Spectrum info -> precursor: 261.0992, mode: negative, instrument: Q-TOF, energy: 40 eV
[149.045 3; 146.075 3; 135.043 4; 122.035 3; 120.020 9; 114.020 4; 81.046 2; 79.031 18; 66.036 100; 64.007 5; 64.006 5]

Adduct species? [M-H]-. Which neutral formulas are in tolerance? C10H16F2N4S (+0.4 ppm), C12H14N4O3 (-0.4 ppm), C10H19N2O4P (-6.7 ppm), C10H11FN8 (-9.9 ppm); 18 CHNOPSFCl formulas within 10 ppm. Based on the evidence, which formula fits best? C12H14N4O3. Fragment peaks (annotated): 120.020 C5H2N3O-; 114.020 C4H4NO3-; 79.031 C4H3N2-; 66.036 C4H4N-. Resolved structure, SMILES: CC(NC(=O)c1cnn(C)c1-n1cccc1)C(=O)O.
